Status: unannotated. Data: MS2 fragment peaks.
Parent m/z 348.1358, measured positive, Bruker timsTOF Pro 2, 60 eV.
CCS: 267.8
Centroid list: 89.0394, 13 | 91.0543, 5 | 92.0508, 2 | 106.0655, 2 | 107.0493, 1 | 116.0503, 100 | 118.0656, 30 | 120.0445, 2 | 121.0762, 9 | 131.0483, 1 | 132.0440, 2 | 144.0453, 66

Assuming [M+H]+, subtracting the adduct gives 348.1358 - 1.0073 = 347.1285 Da for the neutral.
Formula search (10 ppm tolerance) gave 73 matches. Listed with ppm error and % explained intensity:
C17H18FN3O4 +1.1 ppm, 100%
C13H17N9OS +2.4 ppm, 100%
C20H17N3O3 +4.4 ppm, 100%
C17H21N3O3S -5.3 ppm, 100%
Coverage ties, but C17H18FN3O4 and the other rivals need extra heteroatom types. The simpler C20H17N3O3 is right (+4.4 ppm; RDBE 14).
Interpreting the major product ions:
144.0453 C9H6NO+, loss of C11H12N2O2
121.0762 C7H9N2+, loss of C13H9NO3
118.0656 C8H8N+, loss of C12H10N2O3
116.0503 C8H6N+, loss of C12H12N2O3
91.0543 C7H7+, loss of C13H11N3O3; benzyl/tropylium
89.0394 C7H5+, loss of C13H13N3O3
Formula C20H17N3O3 - structure O=C(Nc1ccc(CN2C(=O)CCC2=O)cc1)c1cc2ccccn2c1.
